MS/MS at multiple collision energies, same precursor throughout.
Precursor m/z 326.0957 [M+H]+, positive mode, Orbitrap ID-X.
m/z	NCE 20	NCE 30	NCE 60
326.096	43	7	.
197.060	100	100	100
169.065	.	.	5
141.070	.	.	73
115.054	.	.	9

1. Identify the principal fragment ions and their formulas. 197.060 C13H9O2+, 141.070 C11H9+
2. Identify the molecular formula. C17H15N3O2S
3. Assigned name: N-(5-ethyl-1,3,4-thiadiazol-2-yl)-4-phenoxybenzamide
4. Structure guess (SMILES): CCc1nnc(NC(=O)c2ccc(Oc3ccccc3)cc2)s1
